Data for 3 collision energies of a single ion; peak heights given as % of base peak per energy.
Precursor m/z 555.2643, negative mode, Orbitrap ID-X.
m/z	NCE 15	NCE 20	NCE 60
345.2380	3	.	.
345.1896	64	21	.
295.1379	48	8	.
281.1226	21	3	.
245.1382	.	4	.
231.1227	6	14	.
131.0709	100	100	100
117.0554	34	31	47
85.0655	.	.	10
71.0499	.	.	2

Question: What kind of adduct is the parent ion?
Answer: [M+HCOO]-
Question: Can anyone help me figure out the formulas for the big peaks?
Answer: 345.1896 C17H29O7-, 295.1379 C12H23O8-, 281.1226 C11H21O8-, 231.1227 C11H19O5-, 131.0709 C6H11O3-, 117.0554 C5H9O3-
Question: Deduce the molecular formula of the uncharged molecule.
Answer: C23H42O12
Question: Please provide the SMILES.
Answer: CCC(C)C(O)C(=O)OC(C(=O)OC(C(=O)OCC(O)C(O)C(O)C(O)CO)C(C)CC)C(C)C
